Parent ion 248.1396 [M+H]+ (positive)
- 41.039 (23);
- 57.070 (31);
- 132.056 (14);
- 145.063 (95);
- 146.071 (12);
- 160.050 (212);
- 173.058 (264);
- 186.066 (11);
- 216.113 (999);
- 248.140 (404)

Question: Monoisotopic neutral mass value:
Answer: 247.1321
Question: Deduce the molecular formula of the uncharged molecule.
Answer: C13H17N3O2
Question: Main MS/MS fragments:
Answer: 216.113 C12H14N3O+, 173.058 C9H7N3O+, 160.050 C8H6N3O+, 145.063 C8H7N3+, 57.070 C4H9+
Question: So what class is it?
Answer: Benzimidazoles / 2-benzimidazolylcarbamic acid esters
Question: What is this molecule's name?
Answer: Parbendazole
Question: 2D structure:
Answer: CCCCc1ccc2nc(NC(=O)OC)[nH]c2c1
Question: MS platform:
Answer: Orbitrap ID-X
Question: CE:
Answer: NCE 20/30/60 merged
